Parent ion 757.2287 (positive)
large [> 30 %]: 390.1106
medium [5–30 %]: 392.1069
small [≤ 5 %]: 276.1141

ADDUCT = [2M+Na]+
FORMULA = C19H18ClN5O
INSTRUMENT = Bruker timsTOF Pro 2
COLLISION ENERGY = 40 eV
CCS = 280.0
